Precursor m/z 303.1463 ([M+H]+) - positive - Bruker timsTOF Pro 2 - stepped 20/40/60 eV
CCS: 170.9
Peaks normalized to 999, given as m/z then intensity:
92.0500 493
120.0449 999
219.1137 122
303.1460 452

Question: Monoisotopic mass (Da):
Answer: 302.1379
Question: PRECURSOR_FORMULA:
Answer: C15H19N4O3+
Question: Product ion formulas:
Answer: 219.1137 C12H15N2O2+; 120.0449 C7H6NO+; 92.0500 C6H6N+
Question: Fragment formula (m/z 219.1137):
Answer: C12H15N2O2+
Question: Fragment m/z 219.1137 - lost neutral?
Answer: C3H4N2O
Question: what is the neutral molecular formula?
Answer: C15H18N4O3
Question: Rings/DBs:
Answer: 9
Question: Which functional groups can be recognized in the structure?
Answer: amide; methoxy; pyridine; pyrrolidine
Question: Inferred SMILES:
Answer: COC1CC(c2nc(C)no2)N(C(=O)c2ccc(C)nc2)C1
